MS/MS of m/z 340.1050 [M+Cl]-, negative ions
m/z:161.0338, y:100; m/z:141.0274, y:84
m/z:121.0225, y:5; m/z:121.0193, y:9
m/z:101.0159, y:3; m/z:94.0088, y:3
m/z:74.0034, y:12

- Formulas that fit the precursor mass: C14H22F2NO2P (-0.1 ppm), C13H18F3N3O2 (+1.6 ppm), C11H23F3NO3P (-3.8 ppm), C13H24ClN3OS (+9.0 ppm); 25 CHNOPSFCl formulas within 10 ppm
- Formula: C13H18F3N3O2
- Unsaturation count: 5
- SMILES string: CC(C)(C)C(CO)NC(=O)Nc1ccc(C(F)(F)F)nc1
- MS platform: Bruker timsTOF Pro 2
- Collision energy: 60 eV
- Collision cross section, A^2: 175.3
